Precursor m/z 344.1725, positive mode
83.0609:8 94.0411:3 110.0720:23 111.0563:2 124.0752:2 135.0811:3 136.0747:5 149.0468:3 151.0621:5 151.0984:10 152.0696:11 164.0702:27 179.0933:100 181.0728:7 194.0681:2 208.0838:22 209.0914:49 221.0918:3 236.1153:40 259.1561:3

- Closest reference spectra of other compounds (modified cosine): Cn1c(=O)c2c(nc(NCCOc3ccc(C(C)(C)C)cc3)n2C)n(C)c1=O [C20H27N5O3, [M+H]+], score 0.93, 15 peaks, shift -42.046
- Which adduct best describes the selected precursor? [M+H]+
- Give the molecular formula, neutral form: C17H21N5O3
- Assigned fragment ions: 236.1153 C10H14N5O2+; 208.0838 C8H10N5O2+; 181.0728 C7H9N4O2+; 151.0984 C7H11N4+; 151.0621 C6H7N4O+
- For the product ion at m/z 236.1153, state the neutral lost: C7H8O
- Class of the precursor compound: Organoheterocyclic compounds / Imidazopyrimidines
- Detected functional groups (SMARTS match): benzene ring, imidazole, pyrimidine
- Structure, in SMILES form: Cc1cccc(OCCNc2nc3c(c(=O)n(C)c(=O)n3C)n2C)c1
- Instrument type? Bruker timsTOF Pro 2
- Energy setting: 40 eV
- CCS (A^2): 182.4
